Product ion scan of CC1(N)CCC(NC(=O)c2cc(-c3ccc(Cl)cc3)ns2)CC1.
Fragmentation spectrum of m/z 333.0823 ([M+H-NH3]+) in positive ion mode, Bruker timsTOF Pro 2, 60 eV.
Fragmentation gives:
67.055	542
93.071	330
95.086	999
116.051	168
133.011	176
193.983	201
195.998	188
221.978	174
